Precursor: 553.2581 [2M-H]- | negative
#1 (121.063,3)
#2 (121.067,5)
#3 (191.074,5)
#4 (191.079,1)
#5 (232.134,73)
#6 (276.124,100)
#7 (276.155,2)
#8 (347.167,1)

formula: C15H19NO4
fragments: 276.124 C15H18NO4-; 232.134 C14H18NO2-; 121.067 C8H9O-
groups: carboxylic acid; amide; methoxy; benzene ring; piperidine
smiles: C(OC)c1ccc(C(=O)N2CCCC(C(=O)O)C2)cc1
instrument: Bruker timsTOF Pro 2
collision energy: 20/40/60 eV combined
ccs: 226.6
